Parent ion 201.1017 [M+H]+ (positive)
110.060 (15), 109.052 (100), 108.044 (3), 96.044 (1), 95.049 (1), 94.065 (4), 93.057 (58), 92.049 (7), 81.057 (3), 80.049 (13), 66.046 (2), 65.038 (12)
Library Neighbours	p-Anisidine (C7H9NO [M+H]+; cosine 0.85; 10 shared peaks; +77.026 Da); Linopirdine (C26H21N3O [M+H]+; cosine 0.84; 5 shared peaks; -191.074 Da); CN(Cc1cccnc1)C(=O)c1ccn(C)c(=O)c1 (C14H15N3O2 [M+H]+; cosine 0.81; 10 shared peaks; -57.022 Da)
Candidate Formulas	C12H12N2O (-2.7 ppm), C7H12F4N2 (+3.8 ppm), C4H14ClFN6 (-4.1 ppm)
Formula	C12H12N2O
Smiles	Oc1ccccc1NCc1ccccn1
Instrument	Orbitrap ID-X
Collision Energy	60% (normalized)
